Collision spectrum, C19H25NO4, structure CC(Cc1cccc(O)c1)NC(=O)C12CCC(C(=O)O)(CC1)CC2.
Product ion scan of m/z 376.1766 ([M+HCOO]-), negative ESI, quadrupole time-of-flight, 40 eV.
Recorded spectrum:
330.1714 ... 1000 = C19H24NO4-; 222.1138 ... 432 = C12H16NO3-; 196.0972 ... 89 = C10H14NO3-; 107.0506 ... 310 = C7H7O-
